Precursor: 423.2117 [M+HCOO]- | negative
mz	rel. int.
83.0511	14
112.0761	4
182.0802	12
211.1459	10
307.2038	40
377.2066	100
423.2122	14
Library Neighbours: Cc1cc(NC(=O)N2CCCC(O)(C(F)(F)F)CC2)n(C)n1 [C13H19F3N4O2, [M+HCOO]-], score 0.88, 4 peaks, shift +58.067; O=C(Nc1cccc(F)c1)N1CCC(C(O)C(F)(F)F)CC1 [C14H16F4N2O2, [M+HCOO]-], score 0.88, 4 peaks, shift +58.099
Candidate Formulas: C18H29F3N2O3 (+1.2 ppm), C20H30N2O5 (-5.2 ppm), C18H35ClN2O2S (+7.2 ppm); 46 CHNOPSFCl formulas within 10 ppm
Formula: C18H29F3N2O3
Smiles: O1CCC(NC(=O)N2CCCC(C(O)C(F)(F)F)C2)CC12CCCCC2
Instrument: Bruker timsTOF Pro 2
Collision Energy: stepped 20/40/60 eV
Ccs: 199.4
